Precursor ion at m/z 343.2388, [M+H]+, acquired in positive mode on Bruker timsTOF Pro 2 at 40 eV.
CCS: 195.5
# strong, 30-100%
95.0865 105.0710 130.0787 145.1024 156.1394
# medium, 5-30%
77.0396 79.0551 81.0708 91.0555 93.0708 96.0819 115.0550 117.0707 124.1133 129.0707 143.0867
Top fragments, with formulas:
156.1394 C9H18NO+; 145.1024 C11H13+; 130.0787 C10H10+; 105.0710 C8H9+; 95.0865 C7H11+
How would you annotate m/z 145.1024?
C11H13+
Molecular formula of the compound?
C21H30N2O2
Degree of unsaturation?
8
In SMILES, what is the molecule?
COCC1(C2CCC2)CN(C(=O)NC2CC(c3ccccc3C)C2)C1
So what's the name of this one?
3-cyclobutyl-3-(methoxymethyl)-N-[(1r,3r)-3-(2-methylphenyl)cyclobutyl]azetidine-1-carboxamide
